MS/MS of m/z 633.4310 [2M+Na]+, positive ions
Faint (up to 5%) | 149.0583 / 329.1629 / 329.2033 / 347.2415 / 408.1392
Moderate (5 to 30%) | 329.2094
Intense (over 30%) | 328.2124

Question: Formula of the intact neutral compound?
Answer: C16H27N5O
Question: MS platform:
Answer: Bruker timsTOF Pro 2
Question: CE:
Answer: stepped 20/40/60 eV
Question: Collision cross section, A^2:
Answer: 256.6
